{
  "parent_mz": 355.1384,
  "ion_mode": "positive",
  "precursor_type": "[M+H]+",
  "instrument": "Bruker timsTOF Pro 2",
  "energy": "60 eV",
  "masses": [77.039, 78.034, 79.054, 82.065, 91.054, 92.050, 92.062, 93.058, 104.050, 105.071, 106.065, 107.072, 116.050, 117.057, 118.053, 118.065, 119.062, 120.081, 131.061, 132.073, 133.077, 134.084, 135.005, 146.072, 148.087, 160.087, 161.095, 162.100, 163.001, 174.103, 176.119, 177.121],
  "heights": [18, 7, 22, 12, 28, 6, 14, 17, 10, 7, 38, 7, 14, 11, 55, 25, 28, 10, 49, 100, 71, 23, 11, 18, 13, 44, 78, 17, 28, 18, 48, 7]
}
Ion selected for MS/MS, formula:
C16H18F3N4O2+
m/z 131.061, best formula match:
C8H7N2+
What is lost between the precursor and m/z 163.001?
C10H16N4
Q: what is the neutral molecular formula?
C16H17F3N4O2
Groups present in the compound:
amide, aniline nitrogen, pyrrolidine, furan, trifluoromethyl
SMILES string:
CN(C)c1ccc(C2CCCN2C(=O)c2ccoc2C(F)(F)F)nn1
